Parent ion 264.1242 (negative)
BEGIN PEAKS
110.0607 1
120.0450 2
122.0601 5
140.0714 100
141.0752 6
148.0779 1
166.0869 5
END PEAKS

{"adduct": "[M-H]-", "neutral_mass": "265.1314", "formula": "C14H19NO4", "precursor_ion": "C14H18NO4-", "fragments": "166.0869 C9H12NO2-; 140.0714 C7H10NO2-; 122.0601 C7H8NO-", "smiles": "O=C(O)C1CC2CCC1N2C(=O)C1CC2CCC1O2", "instrument": "Bruker timsTOF Pro 2", "collision_energy": "40 eV", "ccs": "172.7"}
